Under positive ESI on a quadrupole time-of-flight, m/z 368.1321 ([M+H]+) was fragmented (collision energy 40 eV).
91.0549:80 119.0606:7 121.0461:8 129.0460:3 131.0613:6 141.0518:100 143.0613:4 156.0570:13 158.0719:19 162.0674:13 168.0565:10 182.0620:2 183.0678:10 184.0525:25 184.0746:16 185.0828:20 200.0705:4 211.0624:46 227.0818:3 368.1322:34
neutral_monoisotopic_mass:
367.1245
Molecular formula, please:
C19H15F2N5O
Annotated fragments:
211.0624 C11H7N4O+, 200.0705 C10H8N4O+, 184.0525 C10H6N3O+, 141.0518 C8H7F2+
Putative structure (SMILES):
c1cc(-n2ncc(C#N)c2N)ccc1C(=O)NC(c1ccccc1)C(F)F
